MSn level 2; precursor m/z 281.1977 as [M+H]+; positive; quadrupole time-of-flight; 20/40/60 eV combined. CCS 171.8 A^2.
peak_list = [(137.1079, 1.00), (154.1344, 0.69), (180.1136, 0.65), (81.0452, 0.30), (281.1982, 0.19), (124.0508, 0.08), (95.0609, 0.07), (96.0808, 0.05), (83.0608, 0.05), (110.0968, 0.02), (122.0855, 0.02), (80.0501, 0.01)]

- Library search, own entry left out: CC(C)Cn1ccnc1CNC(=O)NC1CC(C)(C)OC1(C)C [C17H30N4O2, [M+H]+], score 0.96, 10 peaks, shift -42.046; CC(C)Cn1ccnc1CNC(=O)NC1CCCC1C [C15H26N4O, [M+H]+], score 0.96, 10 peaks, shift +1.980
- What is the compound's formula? C14H24N4O2
- What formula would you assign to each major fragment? 180.1136 C9H14N3O+, 154.1344 C8H16N3+, 137.1079 C8H13N2+
- Give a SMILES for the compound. CC(C)Cn1ccnc1CNC(=O)NC1CCCOC1
